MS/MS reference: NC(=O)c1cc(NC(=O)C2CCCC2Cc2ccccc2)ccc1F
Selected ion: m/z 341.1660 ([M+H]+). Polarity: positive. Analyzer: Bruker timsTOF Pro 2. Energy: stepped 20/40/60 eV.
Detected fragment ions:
81.0700 12 C6H9+
91.0545 100 C7H7+
117.0705 7
138.0353 7 C7H5FNO+
159.1174 23 C12H15+
187.1123 7
324.1398 45 C20H19FNO2+
341.1665 49 C20H22FN2O2+
Collision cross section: 179.6
